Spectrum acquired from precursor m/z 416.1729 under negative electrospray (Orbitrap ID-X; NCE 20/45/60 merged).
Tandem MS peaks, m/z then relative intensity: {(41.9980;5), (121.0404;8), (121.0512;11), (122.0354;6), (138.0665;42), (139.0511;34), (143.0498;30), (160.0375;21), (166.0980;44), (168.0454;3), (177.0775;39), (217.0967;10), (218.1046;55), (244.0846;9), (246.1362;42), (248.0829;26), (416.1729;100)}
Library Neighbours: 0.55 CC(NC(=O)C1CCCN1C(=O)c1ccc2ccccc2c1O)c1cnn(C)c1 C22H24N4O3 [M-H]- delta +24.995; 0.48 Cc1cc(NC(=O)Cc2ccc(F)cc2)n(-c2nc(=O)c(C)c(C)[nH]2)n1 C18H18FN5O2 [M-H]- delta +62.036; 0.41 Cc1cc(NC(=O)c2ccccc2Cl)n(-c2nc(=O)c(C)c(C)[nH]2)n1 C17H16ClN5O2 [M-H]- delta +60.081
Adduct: [M-H]-
Formula: C23H23N5O3
Smiles: CCOc1ccc2ccccc2c1C(=O)Nc1cc(C)nn1-c1nc(=O)cc(CC)[nH]1
